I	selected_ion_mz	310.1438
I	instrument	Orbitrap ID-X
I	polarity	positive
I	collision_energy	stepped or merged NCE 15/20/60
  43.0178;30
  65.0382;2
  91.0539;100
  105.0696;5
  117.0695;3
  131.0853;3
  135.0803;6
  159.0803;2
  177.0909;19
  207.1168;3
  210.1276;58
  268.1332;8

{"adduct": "[M+H]+", "neutral_losses": "C2H2O (ketene) to 268.1332", "formula": "C19H19NO3", "smiles": "N1(Cc2ccccc2)C(=O)C(OC(C)=O)C1c1ccc(C)cc1"}
